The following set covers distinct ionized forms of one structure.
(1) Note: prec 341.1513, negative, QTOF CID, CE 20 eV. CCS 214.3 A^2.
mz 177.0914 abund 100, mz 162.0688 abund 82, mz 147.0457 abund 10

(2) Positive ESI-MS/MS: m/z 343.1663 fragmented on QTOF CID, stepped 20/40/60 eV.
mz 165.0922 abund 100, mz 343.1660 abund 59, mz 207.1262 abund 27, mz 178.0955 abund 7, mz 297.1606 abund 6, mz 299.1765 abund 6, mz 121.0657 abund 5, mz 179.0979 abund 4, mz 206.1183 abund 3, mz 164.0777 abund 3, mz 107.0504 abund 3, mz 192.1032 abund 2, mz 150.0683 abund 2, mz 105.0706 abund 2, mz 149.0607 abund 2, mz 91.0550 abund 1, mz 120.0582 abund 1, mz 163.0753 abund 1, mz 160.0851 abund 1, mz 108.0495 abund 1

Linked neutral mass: 342.1586 from 341.1513 as [M-H]-; 342.1590 from 343.1663 as [M+H]+
Formula: C19H22N2O4
Fragments: from the [M+H]+ precursor, 299.1765 C18H23N2O2+; 297.1606 C18H21N2O2+; 207.1262 C12H17NO2+; 165.0922 C10H13O2+; 121.0657 C8H9O+
Smiles: COc1cc2c(cc1OC)CCN(C(C(=O)O)c1cccnc1)CC2
